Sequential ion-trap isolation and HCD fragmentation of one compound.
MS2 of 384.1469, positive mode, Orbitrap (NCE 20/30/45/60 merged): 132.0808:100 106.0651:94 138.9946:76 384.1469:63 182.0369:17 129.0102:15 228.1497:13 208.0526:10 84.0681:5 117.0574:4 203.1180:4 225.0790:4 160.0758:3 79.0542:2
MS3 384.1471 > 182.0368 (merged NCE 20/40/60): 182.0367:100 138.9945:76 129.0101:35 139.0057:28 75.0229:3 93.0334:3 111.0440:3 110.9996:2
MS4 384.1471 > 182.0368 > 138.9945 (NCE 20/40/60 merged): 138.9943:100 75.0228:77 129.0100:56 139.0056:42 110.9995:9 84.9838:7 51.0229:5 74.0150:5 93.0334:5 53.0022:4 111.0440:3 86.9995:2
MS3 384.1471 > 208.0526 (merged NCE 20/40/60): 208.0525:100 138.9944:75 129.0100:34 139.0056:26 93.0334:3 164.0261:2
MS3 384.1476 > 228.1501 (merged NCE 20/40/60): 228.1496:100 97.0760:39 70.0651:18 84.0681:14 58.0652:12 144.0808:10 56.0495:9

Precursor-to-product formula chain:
C21H23ClN3O2+ -(C12H14N2O)-> C9H9ClNO+ -(C2H5N)-> C7H4ClO+
C21H23ClN3O2+ -(C10H12N2O)-> C11H11ClNO+
C21H23ClN3O2+ -(C7H5ClO2)-> C14H18N3+
ADDUCT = [M+H]+
FORMULA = C21H22ClN3O2
SMILES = O=C1Nc2ccccc2CCC1N1CCN(C(=O)c2cccc(Cl)c2)CC1
